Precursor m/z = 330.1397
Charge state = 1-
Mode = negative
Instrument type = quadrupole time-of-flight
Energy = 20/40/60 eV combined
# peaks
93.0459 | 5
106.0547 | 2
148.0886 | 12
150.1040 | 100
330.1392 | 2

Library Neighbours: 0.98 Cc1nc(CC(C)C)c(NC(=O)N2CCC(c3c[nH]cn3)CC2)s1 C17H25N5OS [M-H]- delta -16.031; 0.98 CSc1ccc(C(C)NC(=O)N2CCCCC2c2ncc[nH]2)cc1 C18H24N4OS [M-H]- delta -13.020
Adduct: [M-H]-
Candidate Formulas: C8H23ClFN9S (0.0 ppm), C16H21N5OS (+0.9 ppm), C14H23FN3O3P (+2.6 ppm), C13H27F2NO2S2 (+5.6 ppm), C16H18FN5O2 (+7.6 ppm); 41 CHNOPSFCl formulas within 10 ppm
Formula: C16H21N5OS
Fragments: 150.1040 C8H12N3-, 148.0886 C8H10N3-, 93.0459 C5H5N2-
Groups: urea, piperidine, imidazole, thiazole
Smiles: O=C(Nc1nc(C2CCC2)cs1)N1CCC(c2ncc[nH]2)CC1
